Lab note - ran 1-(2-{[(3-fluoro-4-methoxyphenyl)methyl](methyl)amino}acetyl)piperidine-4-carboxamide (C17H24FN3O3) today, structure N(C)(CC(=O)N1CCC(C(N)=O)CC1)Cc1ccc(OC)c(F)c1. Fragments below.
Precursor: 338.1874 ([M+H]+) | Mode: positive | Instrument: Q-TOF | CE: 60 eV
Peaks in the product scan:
77.040 = 0.15,
91.055 = 0.03,
96.038 = 0.09,
105.035 = 0.15,
109.046 = 0.06,
124.033 = 0.05,
139.056 = 1.00
CCS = 179.4
